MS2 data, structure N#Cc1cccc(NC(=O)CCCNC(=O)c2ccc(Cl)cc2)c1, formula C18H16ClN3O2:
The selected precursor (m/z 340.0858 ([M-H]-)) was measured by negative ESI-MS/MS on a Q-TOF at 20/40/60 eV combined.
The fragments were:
111.001, 7 "C6H4Cl-"; 117.045, 100 "C7H5N2-"; 194.038, 9 "C10H9ClNO-"; 222.032, 42 "C11H9ClNO2-"; 340.085, 32 "C18H15ClN3O2-"
Ion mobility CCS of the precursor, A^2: 191.6
